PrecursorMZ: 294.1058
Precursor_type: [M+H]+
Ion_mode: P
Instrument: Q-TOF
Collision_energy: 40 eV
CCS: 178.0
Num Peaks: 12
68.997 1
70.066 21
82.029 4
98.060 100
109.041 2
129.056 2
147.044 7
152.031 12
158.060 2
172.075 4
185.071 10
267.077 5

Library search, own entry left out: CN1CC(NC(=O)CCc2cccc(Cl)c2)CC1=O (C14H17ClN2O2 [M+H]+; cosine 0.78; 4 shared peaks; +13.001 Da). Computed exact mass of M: 293.0976. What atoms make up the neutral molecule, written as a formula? C14H13F2N3O2. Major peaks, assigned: 185.071 C11H9N2O+; 152.031 C8H4F2N+; 98.060 C5H8NO+; 82.029 C4H4NO+; 70.066 C4H8N+. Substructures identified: amide; lactam; nitrile; benzene ring; aryl fluoride. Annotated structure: N#Cc1c(F)cc(CNC(=O)C2CCCC(=O)N2)cc1F.
